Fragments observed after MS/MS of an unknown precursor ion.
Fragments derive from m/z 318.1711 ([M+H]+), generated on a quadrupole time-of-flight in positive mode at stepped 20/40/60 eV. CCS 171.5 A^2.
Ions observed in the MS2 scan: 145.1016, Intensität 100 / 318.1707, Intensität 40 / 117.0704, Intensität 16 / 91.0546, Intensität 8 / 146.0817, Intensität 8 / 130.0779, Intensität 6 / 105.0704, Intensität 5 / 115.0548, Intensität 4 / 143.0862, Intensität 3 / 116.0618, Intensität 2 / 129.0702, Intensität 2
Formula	C18H23NO4
Smiles	CC1(C(=O)N2CCC(O)(C(=O)O)CC2)CCCc2ccccc21
Name	4-hydroxy-1-(1-methyl-1,2,3,4-tetrahydronaphthalene-1-carbonyl)piperidine-4-carboxylic acid
